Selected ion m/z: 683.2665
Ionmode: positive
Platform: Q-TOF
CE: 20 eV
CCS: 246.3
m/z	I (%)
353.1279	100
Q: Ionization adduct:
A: [2M+Na]+
Q: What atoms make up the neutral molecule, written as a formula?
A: C18H19FN2O3
